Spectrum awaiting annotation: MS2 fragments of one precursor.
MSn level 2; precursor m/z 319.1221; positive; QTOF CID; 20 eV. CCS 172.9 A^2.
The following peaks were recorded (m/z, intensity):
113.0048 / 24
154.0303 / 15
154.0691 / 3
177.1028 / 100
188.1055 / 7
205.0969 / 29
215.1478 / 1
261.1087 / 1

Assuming [M+H]+, what neutral mass results? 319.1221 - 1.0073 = 318.1148 Da.
Mass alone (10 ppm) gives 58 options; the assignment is C15H18N4O2S, error -0.7 ppm, RDBE 9.
Top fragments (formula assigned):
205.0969 C11H13N2O2+, loss of C4H6N2S
177.1028 C10H13N2O+, loss of C5H6N2OS
Conclusion: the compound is c1(C(=O)N2CCN(c3ccccc3O)CC2)snnc1CC, formula C15H18N4O2S.
